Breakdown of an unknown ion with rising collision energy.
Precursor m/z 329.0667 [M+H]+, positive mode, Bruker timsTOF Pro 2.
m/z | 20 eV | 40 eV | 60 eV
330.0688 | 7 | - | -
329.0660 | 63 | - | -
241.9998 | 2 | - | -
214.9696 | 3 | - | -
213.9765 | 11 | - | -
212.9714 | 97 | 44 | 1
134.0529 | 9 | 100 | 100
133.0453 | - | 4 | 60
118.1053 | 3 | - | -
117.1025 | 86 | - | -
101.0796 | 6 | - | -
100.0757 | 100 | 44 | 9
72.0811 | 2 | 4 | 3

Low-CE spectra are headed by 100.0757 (C5H10NO+); high-CE spectra are headed by 134.0529 (C9H7F+).
Question: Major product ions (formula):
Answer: 212.9714 C9H7BrF+; 134.0529 C9H7F+; 133.0453 C9H6F+; 117.1025 C5H13N2O+; 100.0757 C5H10NO+
Question: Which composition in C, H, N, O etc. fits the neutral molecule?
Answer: C14H18BrFN2O
Question: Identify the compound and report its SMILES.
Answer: CC(C)(CNC1CCc2c(F)cc(Br)cc21)C(N)=O
